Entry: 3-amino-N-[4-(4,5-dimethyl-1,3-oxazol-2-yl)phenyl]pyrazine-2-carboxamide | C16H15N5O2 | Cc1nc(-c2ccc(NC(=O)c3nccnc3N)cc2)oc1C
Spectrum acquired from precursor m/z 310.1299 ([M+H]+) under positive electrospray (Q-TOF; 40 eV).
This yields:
| m/z | intensity | label |
| :--- | :--- | :--- |
| 94.041 | 51 | C4H4N3+ |
| 96.056 | 35 | C4H6N3+ |
| 145.040 | 34 |  |
| 146.025 | 112 |  |
| 189.103 | 158 | C11H13N2O+ |
| 190.098 | 29 |  |
| 215.082 | 1000 | C12H11N2O2+ |
